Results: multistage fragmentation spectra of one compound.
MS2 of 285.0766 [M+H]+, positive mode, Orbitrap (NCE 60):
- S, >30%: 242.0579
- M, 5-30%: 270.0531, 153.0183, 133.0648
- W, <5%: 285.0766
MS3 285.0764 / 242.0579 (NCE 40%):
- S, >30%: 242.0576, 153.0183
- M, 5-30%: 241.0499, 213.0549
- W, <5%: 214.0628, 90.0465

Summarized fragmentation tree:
C16H13O5+, minus C2H3O gives C14H10O4+
formula	C16H12O5
np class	Shikimates and Phenylpropanoids / Flavonoids / Flavones
name	acacetin
smiles	COc1ccc(-c2cc(=O)c3c(O)cc(O)cc3o2)cc1
